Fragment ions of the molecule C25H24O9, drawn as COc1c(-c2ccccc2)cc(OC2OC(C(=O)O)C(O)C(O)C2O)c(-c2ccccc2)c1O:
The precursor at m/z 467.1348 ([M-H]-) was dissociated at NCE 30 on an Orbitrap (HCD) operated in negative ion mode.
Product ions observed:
59.013 327
71.013 135
75.008 125
85.029 496
95.014 200
99.008 221
113.024 934
117.019 103
129.019 93
175.024 85
276.078 999
291.101 360
